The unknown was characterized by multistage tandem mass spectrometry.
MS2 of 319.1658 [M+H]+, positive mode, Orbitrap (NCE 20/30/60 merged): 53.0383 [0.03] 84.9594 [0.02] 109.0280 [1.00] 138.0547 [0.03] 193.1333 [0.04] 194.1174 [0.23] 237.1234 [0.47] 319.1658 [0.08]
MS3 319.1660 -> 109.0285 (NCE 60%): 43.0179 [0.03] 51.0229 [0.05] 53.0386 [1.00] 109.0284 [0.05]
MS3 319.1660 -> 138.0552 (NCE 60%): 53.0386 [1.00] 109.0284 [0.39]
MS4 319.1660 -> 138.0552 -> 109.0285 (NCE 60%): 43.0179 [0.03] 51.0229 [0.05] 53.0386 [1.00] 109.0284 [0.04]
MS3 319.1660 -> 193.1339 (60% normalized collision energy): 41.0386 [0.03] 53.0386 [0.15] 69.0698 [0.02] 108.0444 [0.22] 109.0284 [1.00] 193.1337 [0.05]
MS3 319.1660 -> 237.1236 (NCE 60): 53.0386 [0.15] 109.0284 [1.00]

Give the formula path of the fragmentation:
C17H23N2O4+ -(C11H18N2O2)-> C6H5O2+
C17H23N2O4+ -(C10H15NO2)-> C7H8NO2+ -(CH3N)-> C6H5O2+
C17H23N2O4+ -(C6H6O3)-> C11H17N2O+
C17H23N2O4+ -(C5H6O)-> C12H17N2O3+
MolecularFormula: C17H22N2O4. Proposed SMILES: Cc1ccc(C(=O)NCC(C)(C)CNC(=O)c2ccc(C)o2)o1.
